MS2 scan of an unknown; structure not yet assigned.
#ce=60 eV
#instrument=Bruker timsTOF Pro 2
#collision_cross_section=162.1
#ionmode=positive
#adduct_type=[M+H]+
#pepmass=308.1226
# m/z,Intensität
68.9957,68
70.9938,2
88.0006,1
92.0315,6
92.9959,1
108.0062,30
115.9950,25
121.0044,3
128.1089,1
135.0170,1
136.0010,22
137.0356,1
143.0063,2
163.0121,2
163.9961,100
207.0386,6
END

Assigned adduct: [M+H]+. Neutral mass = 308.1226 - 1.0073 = 307.1153 Da.
formula_candidates=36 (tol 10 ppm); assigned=C12H16F3N3O3; error=+3.1 ppm; rdbe=5
Top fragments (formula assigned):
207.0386 C7H6F3N2O2+, loss of C5H11NO
163.9961 C5HF3NO2+, loss of C7H16N2O
136.0010 C4HF3NO+, loss of C8H16N2O2
108.0062 C3HF3N+, loss of C9H16N2O3
92.0315 C3H4F2N+, loss of C9H13FN2O3
68.9957 CF3+, loss of C11H17N3O3
Which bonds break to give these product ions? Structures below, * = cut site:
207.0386 *CCNC(=O)c1conc1C(F)(F)F
163.9961 *C(=O)c1conc1C(F)(F)F
136.0010 *c1conc1C(F)(F)F
68.9957 *C(F)(F)F
Answer: C12H16F3N3O3, CC1COCCN1CCNC(=O)c1conc1C(F)(F)F
